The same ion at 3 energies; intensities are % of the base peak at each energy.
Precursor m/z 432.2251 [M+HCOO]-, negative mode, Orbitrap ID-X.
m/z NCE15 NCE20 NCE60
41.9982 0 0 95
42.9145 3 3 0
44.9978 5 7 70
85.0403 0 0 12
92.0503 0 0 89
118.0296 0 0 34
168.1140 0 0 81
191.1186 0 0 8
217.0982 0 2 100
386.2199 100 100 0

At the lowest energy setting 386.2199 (C20H28N5O3-) is the base peak; at the highest, 217.0982 (C12H13N2O2-) is.
- Interpreted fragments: 386.2199 C20H28N5O3-; 217.0982 C12H13N2O2-; 168.1140 C8H14N3O-; 118.0296 C7H4NO-; 92.0503 C6H6N-; 85.0403 C3H5N2O-; 41.9982 CNO-
- Identify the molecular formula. C20H29N5O3
- Elucidated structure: CC(C)(C)NC(=O)c1cccc(NC(=O)N2CCC(N3CCNC3=O)CC2)c1
